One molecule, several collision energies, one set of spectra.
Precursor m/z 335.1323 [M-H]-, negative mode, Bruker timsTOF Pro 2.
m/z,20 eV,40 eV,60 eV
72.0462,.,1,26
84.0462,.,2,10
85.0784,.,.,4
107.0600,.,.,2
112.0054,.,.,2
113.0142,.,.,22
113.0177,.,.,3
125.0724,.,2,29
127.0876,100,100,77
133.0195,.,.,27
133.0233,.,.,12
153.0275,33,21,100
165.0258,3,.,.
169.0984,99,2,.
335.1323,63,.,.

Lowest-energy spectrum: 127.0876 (C6H11N2O-) on top. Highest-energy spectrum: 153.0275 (C7H3F2N2-) on top.
1. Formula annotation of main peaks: 169.0984 C8H13N2O2-; 153.0275 C7H3F2N2-; 133.0195 C7H2FN2-; 127.0876 C6H11N2O-; 125.0724 C6H9N2O-; 113.0142 C7HN2-; 72.0462 C3H6NO-
2. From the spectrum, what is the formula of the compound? C16H18F2N4O2
3. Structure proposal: CC(=O)N1CCN(C(=O)CCNc2c(F)cc(C#N)cc2F)CC1
